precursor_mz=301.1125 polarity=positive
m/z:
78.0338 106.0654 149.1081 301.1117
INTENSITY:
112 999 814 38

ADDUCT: [M+H]+
NEUTRAL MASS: 300.1045
CANDIDATE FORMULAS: C15H22ClO2P (+2.1 ppm), C13H23Cl2FO2 (-2.3 ppm), C15H16N4OS (+2.5 ppm); 43 CHNOPSFCl formulas within 10 ppm
FORMULA: C15H16N4OS
SMILES: CC(c1ccccn1)N(C)Cc1nnc(-c2cccs2)o1
INSTRUMENT: Bruker timsTOF Pro 2
COLLISION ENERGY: 20/40/60 eV combined
CCS: 169.7
